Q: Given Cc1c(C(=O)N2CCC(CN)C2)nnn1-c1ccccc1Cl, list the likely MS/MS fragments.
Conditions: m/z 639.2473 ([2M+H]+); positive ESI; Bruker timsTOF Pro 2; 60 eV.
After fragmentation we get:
192.022; 999 / 194.037; 419 / 320.128; 289 / 166.042; 255 / 211.064; 144 / 127.088; 138 / 84.081; 126 / 101.108; 81 / 152.027; 78 / 82.065; 71 / 165.100; 59 / 249.105; 53
CCS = 244.0
